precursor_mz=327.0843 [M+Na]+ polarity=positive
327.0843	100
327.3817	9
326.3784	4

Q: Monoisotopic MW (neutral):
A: 304.0947
Q: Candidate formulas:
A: C16H16O6 (+1.3 ppm), C17H20OS2 (-1.6 ppm), C8H20N2O8S (+3.4 ppm); 29 CHNOPSFCl formulas within 5 ppm
Q: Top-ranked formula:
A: C16H16O6
Q: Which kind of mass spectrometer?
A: Orbitrap ID-X
Q: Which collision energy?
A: NCE 20%
